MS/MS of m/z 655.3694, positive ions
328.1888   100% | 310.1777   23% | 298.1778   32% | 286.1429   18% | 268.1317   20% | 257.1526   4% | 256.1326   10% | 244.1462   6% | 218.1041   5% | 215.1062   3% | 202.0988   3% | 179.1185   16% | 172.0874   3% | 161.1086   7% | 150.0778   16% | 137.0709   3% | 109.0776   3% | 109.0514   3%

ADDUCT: [2M+H]+
FORMULA: C16H21N7O
PRECURSOR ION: C32H43N14O2+
GROUPS: pyrazole, pyrimidine
SMILES: Cc1cc(NC2CCOC2c2ccnn2C(C)C)n2ncnc2n1
INSTRUMENT: Bruker timsTOF Pro 2
COLLISION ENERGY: 60 eV
CCS: 271.7
